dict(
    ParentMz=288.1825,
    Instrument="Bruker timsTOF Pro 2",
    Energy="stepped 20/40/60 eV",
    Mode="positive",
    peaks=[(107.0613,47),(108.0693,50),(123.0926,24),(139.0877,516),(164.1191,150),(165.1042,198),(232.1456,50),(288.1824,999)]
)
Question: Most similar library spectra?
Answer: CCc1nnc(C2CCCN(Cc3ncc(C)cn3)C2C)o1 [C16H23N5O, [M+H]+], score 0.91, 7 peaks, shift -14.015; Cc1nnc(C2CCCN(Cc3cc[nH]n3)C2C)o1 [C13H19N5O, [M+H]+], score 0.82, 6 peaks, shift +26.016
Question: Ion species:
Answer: [M+H]+
Question: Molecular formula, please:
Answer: C15H21N5O
Question: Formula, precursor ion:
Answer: C15H22N5O+
Question: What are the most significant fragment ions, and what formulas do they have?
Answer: 165.1042 C9H13N2O+, 164.1191 C9H14N3+, 139.0877 C7H11N2O+
Question: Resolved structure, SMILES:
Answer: Cc1cnc(CN2CCCC(c3nnc(C)o3)C2C)nc1
